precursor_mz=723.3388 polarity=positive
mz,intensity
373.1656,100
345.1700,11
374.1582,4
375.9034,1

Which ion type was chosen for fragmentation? [2M+Na]+
Which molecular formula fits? C17H23FN4O3
Formula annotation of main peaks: 345.1700 C16H23FN4NaO2+
What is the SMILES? O=C(CN1CCCCC(O)C1=O)N1CCN(c2ncccc2F)CC1
Instrument: Bruker timsTOF Pro 2
Energy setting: 60 eV
Collision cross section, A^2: 265.4
